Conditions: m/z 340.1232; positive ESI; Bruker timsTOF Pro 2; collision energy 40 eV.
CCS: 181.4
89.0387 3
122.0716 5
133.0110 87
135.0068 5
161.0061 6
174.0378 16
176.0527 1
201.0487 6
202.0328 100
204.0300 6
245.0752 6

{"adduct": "[M+H]+", "neutral_mass": "339.1154", "formula": "C17H17N5OS", "rdbe": "12", "smiles": "Cc1nc(-c2ccccc2)c(C(=O)NCCNc2ncccn2)s1"}
